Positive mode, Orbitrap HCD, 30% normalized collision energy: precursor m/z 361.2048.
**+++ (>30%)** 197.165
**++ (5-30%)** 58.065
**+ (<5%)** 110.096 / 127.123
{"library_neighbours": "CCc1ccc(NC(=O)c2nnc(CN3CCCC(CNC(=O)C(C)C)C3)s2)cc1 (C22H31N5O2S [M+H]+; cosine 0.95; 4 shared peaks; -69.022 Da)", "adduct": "[M+H]+", "neutral_mass": "360.1962", "candidate_formulas": "C10H28N6O8 (+1.8 ppm), C19H28N4OS (-2.4 ppm), C11H30ClFN8S (-3.2 ppm), C19H25FN4O2 (+3.8 ppm); 24 CHNOPSFCl formulas within 5 ppm", "formula": "C19H25FN4O2", "fragments": "197.165 C11H21N2O+; 58.065 C3H8N+", "smiles": "CC(C)C(=O)NCC1CCCN(Cc2nc(-c3ccc(F)cc3)no2)C1"}
